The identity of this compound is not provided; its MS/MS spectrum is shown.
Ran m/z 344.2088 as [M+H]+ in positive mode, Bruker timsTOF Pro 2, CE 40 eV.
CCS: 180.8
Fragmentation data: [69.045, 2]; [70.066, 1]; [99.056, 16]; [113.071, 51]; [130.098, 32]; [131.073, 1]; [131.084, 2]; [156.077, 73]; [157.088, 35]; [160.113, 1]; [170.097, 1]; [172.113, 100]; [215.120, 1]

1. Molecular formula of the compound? C18H25N5O2
2. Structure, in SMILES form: CNC(=O)NC1CN(C(=O)NCCc2cn(C)c3cc(C)ccc23)C1
